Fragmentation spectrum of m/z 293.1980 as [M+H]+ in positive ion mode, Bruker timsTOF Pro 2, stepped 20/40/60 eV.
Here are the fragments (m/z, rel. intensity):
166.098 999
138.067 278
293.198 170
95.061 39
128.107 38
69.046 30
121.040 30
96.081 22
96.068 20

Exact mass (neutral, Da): 292.1899
The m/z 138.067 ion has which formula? C6H8N3O+
Q: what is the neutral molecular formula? C15H24N4O2
Which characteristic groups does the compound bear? methoxy; urea; pyrazole
Which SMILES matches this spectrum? CCn1nc(C)c(NC(=O)N2CC=C(COC)CC2)c1C
